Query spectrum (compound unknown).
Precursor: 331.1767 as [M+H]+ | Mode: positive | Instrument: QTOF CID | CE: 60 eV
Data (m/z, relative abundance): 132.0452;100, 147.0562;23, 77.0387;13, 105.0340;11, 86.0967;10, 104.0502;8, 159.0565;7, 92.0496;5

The [M+H]+ assignment implies a neutral mass of 331.1767 - 1.0073 = 330.1694 Da.
formula_candidates=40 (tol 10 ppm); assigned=C17H22N4O3; error=+0.7 ppm; rdbe=9
Here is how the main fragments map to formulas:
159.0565 C9H7N2O+, loss of C8H16N2O2
147.0562 C8H7N2O+, loss of C9H16N2O2
86.0967 C5H12N+, loss of C12H11N3O3
77.0387 C6H5+, loss of C11H18N4O3; phenyl
Fragment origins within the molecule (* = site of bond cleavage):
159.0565 *Cn1ncc(=O)c2ccccc21
147.0562 *n1ncc(=O)c2ccccc21
Output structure CCCNC(=O)C(C)NC(=O)CCn1ncc(=O)c2ccccc21, formula C17H22N4O3.
